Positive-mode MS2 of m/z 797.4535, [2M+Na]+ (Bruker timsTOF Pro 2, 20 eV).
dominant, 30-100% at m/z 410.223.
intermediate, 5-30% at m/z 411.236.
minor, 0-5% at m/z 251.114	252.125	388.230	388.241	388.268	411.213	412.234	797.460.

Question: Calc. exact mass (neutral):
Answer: 387.2311
Question: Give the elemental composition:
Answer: C25H29N3O
Question: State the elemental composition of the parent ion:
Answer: C50H58N6NaO2+
Question: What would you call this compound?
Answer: 4-(1H-indol-3-yl)-1-[4-(3-phenylprop-2-en-1-yl)piperazin-1-yl]butan-1-one
Question: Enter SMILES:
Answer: O=C(CCCc1c[nH]c2ccccc12)N1CCN(CC=Cc2ccccc2)CC1
